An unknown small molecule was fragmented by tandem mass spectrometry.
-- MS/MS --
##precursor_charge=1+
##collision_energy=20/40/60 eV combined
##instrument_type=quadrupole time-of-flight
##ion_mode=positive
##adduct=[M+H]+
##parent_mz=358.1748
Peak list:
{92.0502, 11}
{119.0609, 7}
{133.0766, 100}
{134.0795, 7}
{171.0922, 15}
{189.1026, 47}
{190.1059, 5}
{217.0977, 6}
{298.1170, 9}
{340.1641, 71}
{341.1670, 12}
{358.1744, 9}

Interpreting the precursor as [M+H]+ gives M = 358.1748 - 1.0073, i.e. 357.1675 Da.
Considering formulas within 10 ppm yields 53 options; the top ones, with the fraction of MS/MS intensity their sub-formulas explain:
C17H22F3N3O2 +3.1 ppm, 100%
C19H23N3O4 -3.7 ppm, 96%
C15H19N9O2 +3.8 ppm, 100%
C20H21F2N3O +6.3 ppm, 98%
C10H19F4N9O +7.4 ppm, 98%
Although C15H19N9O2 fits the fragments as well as C17H22F3N3O2 does, the formula is C17H22F3N3O2 (+3.1 ppm, RDBE 7).
Given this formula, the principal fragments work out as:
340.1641 C17H21F3N3O+, loss of water (H2O)
298.1170 C14H15F3N3O+, loss of C3H8O
217.0977 C12H13N2O2+, loss of C5H10F3N
189.1026 C11H13N2O+, loss of C6H10F3NO
171.0922 C11H11N2+, loss of C6H12F3NO2
119.0609 C7H7N2+, loss of C10H16F3NO2
Here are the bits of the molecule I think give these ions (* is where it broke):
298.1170 *CN(CC(=O)N(CC(F)(F)F)C(C)C)c1ccccc1N*
217.0977 *C(=O)CN1CC(C)C(=O)Nc2ccccc21
189.1026 *CN1CC(C)C(=O)Nc2ccccc21
Confirmed: CC1CN(CC(=O)N(CC(F)(F)F)C(C)C)c2ccccc2NC1=O (C17H22F3N3O2).
